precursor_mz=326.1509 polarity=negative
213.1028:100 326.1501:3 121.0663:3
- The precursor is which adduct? [M-H]-
- What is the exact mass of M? 327.1583
- What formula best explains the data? C18H21N3O3
- For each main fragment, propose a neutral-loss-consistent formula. 213.1028 C13H13N2O-
- Inferred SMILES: CC(=O)NCCC(=O)Nc1cccnc1Oc1cccc(C)c1C
- Instrument: Bruker timsTOF Pro 2
- Which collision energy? 20 eV
- CCS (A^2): 192.6
